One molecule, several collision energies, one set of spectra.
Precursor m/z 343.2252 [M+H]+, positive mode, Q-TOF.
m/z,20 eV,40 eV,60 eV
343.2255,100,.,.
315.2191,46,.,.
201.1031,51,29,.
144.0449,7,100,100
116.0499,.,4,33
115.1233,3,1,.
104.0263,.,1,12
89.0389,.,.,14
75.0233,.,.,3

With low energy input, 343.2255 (C18H27N6O+) is the prominent product ion; with high energy input, 144.0449 (C9H6NO+) is.
Can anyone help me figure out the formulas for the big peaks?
201.1031 C12H13N2O+; 144.0449 C9H6NO+; 116.0499 C8H6N+; 89.0389 C7H5+
Neutral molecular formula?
C18H26N6O
Putative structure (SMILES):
C1CN(C)CCN(CCCNC(=O)c2ccc(-n3ccnn3)cc2)C1
